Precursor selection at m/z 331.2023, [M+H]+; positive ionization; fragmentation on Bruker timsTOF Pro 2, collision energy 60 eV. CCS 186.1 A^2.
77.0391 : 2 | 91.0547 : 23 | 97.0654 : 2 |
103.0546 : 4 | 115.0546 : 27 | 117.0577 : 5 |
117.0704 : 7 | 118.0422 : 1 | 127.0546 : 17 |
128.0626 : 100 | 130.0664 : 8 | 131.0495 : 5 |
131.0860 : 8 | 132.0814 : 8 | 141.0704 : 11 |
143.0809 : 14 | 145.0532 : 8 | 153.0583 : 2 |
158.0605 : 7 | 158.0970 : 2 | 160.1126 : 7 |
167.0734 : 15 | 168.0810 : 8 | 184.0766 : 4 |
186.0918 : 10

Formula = C19H26N2O3
Rdbe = 8
Smiles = COC1(CNC(=O)N2CCC=C(c3ccccc3)C2)CCOCC1
